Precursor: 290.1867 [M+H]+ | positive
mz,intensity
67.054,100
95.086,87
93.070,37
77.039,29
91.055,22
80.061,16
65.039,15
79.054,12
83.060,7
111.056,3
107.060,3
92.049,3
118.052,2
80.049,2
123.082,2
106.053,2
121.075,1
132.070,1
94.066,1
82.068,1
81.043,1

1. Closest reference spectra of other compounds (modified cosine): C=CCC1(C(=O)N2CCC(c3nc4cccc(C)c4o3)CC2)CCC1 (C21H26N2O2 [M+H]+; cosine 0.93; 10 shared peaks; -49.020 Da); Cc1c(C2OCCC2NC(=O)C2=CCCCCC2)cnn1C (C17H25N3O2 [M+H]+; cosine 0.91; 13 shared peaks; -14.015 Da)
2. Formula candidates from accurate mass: C9H23N9S (-1.0 ppm), C16H23N3O2 (+1.4 ppm), C13H24FN3O3 (-2.6 ppm), C11H23F4N3O (+5.9 ppm), C9H20FN9O (+6.7 ppm); 9 CHNOPSFCl formulas within 10 ppm
3. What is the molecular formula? C16H23N3O2
4. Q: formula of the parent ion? C16H24N3O2+
5. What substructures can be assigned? amide, pyrazole
6. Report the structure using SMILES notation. O=C(NC1CCOC1c1cnn(C)c1)C1=CCCCCC1
7. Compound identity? N-[(2R,3S)-2-(1-methyl-1H-pyrazol-4-yl)oxolan-3-yl]cyclohept-1-ene-1-carboxamide
8. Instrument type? Bruker timsTOF Pro 2
9. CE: 60 eV
10. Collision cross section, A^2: 179.4
